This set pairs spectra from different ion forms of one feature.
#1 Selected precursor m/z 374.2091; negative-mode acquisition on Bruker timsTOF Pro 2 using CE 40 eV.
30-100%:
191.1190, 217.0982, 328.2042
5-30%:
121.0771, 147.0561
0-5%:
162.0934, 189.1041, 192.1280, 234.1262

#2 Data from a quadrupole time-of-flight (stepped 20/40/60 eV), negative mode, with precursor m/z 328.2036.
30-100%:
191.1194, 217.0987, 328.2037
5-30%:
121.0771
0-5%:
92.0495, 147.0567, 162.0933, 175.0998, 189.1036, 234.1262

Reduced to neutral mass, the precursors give 329.2109 from 374.2091 as [M+HCOO]-; 329.2109 from 328.2036 as [M-H]-.
{"formula": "C19H27N3O2", "fragments": "from the [M-H]- precursor, 217.0987 C12H13N2O2-, 191.1194 C11H15N2O-, 175.0998 C11H13NO-, 147.0567 C8H7N2O-, 121.0771 C7H9N2-", "smiles": "CC(C)C(=O)Nc1cccc(CNC(=O)NCC2CC=CCC2)c1"}
